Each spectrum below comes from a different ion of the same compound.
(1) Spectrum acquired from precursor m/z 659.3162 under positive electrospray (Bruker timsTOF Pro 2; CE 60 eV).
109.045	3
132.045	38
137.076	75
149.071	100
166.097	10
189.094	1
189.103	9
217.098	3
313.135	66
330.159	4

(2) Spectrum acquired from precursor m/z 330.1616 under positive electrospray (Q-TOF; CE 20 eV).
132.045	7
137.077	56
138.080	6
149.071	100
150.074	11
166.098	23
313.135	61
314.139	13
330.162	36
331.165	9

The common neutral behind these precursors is 329.1545 from 659.3162 as [2M+H]+, 329.1543 from 330.1616 as [M+H]+.
Q: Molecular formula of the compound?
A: C18H20FN3O2
Q: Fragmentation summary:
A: from the [M+H]+ precursor, 313.135 C18H18FN2O2+, 166.098 C8H12N3O+, 149.071 C8H9N2O+, 137.077 C9H10F+, 132.045 C8H6NO+
Q: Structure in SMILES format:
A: CC(C)(C(=O)NCc1cccc(NC(N)=O)c1)c1ccccc1F
